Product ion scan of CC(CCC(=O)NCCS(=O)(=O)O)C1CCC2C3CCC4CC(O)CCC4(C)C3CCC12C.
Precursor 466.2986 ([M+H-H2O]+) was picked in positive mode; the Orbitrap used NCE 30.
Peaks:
81.0695	6
109.1006	6
121.1007	8
126.0215	100
135.1165	15
149.1318	14
163.1478	10
177.1270	8
208.0634	15
276.1265	6
290.1416	6
302.1425	8
323.2735	38
341.2836	40
384.2196	6
466.2985	29
